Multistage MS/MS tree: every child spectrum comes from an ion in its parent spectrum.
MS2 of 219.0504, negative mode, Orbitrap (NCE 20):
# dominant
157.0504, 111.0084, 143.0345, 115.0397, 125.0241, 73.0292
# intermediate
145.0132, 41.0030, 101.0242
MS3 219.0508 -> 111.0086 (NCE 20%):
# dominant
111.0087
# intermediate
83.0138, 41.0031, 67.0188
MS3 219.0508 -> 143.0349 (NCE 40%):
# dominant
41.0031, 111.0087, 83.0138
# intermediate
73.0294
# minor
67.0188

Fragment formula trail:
C8H11O7- -(C3H8O4)-> C5H3O3-
C8H11O7- -(C2H4O3)-> C6H7O4-
Which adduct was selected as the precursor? [M-H]-
Identify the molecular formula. C8H12O7
Chemical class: Organic acids and derivatives > Carboxylic acids and derivatives > Tricarboxylic acids and derivatives
Give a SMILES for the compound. O(C)C(=O)C(O)(CC(=O)O)CC(=O)OC
Best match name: dimethyl
